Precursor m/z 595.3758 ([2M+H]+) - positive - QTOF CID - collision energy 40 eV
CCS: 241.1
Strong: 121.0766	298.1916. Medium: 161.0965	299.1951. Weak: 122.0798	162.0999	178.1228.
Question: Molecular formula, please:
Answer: C18H23N3O
Question: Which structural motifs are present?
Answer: amide, benzene ring, pyrazole
Question: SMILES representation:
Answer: CC(C)(C)c1cccc(C(=O)NC2CCc3cn[nH]c3C2)c1
